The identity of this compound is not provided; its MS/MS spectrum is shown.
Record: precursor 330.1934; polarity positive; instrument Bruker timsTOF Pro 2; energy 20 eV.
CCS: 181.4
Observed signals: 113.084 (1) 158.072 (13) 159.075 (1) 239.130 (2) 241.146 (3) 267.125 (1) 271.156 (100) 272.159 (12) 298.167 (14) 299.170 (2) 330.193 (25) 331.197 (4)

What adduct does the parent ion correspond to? [M+H]+
Top-ranked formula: C17H23N5O2
What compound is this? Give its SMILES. CNC(=O)C1(COC)CCCN1Cc1cnn(-c2ccccc2)n1
